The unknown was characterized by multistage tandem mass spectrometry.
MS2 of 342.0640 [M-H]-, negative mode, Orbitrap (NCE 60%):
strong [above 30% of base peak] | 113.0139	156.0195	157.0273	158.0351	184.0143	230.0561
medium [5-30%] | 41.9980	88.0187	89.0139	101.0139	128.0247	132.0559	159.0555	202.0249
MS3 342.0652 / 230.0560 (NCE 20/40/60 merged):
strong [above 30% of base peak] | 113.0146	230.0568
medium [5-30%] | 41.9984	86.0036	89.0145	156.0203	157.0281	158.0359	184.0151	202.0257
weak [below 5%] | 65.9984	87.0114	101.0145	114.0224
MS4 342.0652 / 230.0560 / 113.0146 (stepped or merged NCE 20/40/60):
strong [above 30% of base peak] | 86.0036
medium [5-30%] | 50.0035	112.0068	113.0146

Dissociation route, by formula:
C17H13ClN3O3-, minus C6H5Cl gives C11H8N3O3-, minus C4H7NO3 gives C7HN2-
formula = C17H14ClN3O3
smiles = CCOC(=O)c1cnn2ccc(NC(=O)c3ccccc3Cl)cc12
